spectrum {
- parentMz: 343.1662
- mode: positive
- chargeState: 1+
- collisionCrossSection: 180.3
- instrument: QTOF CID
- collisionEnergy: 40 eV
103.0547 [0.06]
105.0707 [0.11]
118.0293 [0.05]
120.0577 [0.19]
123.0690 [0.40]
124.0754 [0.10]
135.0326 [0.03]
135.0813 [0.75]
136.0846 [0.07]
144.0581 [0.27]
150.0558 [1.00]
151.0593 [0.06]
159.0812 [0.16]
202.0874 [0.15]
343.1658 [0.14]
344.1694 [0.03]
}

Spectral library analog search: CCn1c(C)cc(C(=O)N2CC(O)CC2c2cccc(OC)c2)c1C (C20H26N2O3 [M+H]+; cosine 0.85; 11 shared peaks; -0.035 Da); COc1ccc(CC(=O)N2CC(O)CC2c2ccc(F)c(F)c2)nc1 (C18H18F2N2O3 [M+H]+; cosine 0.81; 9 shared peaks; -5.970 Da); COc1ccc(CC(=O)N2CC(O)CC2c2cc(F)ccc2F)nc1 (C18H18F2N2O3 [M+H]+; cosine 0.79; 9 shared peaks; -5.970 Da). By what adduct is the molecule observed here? [M+H]+. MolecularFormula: C19H22N2O4. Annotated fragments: 150.0558 C8H8NO2+, 135.0813 C9H11O+, 123.0690 C7H9NO+. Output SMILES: COc1ccc(CC(=O)N2CC(O)CC2c2cccc(OC)c2)nc1.
